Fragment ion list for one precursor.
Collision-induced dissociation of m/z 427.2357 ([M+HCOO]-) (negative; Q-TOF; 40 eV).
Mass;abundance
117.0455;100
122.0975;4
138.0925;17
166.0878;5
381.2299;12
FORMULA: C22H30N4O2
SMILES: CC(=O)NC1(C(=O)N2CCCC(Cn3cnc4ccccc43)C2)CCCCC1
